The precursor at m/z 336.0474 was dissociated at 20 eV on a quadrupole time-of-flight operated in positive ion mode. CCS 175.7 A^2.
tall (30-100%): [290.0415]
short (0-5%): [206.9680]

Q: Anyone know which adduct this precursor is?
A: [M+H]+
Q: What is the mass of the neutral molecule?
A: 335.0394
Q: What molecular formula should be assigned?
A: C13H15ClFNO4S
Q: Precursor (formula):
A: C13H16ClFNO4S+
Q: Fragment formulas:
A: 290.0415 C12H14ClFNO2S+, 206.9680 C7H5ClFO2S+
Q: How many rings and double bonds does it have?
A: 6
Q: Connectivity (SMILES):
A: Cc1cc(S(=O)(=O)N2CCCCC2C(=O)O)c(Cl)cc1F
